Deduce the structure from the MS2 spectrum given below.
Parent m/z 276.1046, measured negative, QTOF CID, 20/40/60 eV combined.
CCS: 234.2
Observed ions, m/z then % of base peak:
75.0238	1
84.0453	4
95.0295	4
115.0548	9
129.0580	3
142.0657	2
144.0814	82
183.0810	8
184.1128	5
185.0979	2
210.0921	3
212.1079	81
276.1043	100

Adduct [M-H]- -> M = 276.1046 + 1.0073 = 277.1119 Da
Formula: C15H16FNO3, +1.6 ppm, RDBE 8 (one of 21 candidates at 10 ppm).
Diagnostic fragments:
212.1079 C14H14NO-, loss of CHFO2
184.1128 C13H14N-, loss of C2HFO3
144.0814 C10H10N-, loss of C5H5FO3
115.0548 C9H7-, loss of C6H8FNO3
95.0295 C6H4F-, loss of C9H11NO3
Substructure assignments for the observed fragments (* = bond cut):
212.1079 *c1ccccc1C1(CNC(=O)C2(*)CC2)CC1
144.0814 *NCC1(c2ccccc2*)CC1
115.0548 *c1ccccc1C1(*)CC1
95.0295 *c1ccccc1F
The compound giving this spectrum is 1-({[1-(2-fluorophenyl)cyclopropyl]methyl}carbamoyl)cyclopropane-1-carboxylic acid, C15H16FNO3, SMILES O=C(O)C1(C(=O)NCC2(c3ccccc3F)CC2)CC1.
